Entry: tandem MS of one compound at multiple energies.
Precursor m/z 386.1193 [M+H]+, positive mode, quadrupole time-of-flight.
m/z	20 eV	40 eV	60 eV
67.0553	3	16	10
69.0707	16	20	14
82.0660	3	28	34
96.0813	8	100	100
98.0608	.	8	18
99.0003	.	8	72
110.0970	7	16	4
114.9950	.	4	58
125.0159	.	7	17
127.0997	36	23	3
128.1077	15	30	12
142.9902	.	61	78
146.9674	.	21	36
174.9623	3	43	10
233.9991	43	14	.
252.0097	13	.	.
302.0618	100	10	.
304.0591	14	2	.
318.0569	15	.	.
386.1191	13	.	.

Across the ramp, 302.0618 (C13H17ClNO3S+) is the base peak at the low end and 96.0813 (C6H10N+) at the high end.
{"fragments": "318.0569 C13H17ClNO4S+; 302.0618 C13H17ClNO3S+; 233.9991 C8H9ClNO3S+; 174.9623 C6H4ClO2S+; 146.9674 C5H4ClOS+; 128.1077 C7H14NO+; 127.0997 C7H13NO+; 125.0159 C7H6Cl+", "formula": "C18H24ClNO4S", "smiles": "O=S(=O)(c1cc(Cl)ccc1OCCC1CC1)N1CCOCC2(CC2)C1"}
